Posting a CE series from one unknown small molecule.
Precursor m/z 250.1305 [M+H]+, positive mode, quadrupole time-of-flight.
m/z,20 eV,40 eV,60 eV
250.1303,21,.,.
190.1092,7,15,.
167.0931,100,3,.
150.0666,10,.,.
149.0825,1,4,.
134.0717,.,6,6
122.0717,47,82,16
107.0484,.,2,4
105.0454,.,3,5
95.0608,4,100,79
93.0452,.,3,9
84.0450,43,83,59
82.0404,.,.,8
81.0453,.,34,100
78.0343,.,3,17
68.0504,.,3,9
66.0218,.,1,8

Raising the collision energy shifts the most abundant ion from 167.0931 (C7H11N4O+) to 81.0453 (C4H5N2+).
Fragments: 190.1092 C9H12N5+; 167.0931 C7H11N4O+; 150.0666 C7H8N3O+; 122.0717 C6H8N3+; 95.0608 C5H7N2+; 84.0450 C4H6NO+; 81.0453 C4H5N2+; 78.0343 C5H4N+
Formula: C11H15N5O2
Smiles: C1(=O)CC(NC(=O)c2cc(C)nc(NC)n2)CN1
